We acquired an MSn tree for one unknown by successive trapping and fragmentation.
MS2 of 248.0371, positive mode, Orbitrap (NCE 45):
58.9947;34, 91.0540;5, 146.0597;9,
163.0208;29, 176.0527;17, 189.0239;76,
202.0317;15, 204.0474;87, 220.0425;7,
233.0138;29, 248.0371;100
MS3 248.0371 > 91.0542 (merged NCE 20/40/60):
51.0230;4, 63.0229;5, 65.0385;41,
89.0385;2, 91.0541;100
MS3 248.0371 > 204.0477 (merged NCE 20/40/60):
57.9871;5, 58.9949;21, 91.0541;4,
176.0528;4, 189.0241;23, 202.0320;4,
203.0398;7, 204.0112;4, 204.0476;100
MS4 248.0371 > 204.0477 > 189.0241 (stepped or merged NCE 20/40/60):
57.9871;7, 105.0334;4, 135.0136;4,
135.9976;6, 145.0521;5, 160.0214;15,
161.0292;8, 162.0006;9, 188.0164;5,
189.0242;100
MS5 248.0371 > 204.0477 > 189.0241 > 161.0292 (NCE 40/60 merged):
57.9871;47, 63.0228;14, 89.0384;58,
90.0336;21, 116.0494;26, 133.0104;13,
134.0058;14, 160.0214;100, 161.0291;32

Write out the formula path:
C12H10NO3S+ -(C5H3NO3S)-> C7H7+
C12H10NO3S+ -(CO2)-> C11H10NOS+ -(CH3)-> C10H7NOS+ -(CO)-> C9H7NS+
Q: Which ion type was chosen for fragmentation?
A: [M+H]+
Q: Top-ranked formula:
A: C12H9NO3S
Q: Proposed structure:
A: c12cc(-c3ncc(C(=O)O)s3)ccc1OCC2
